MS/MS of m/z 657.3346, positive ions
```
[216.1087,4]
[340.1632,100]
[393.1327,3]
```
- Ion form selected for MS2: [2M+Na]+
- Write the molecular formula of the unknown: C17H23N3O3
- Major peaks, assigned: 340.1632 C17H23N3NaO3+
- Instrument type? Bruker timsTOF Pro 2
- CE: 40 eV
- Collision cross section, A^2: 254.2
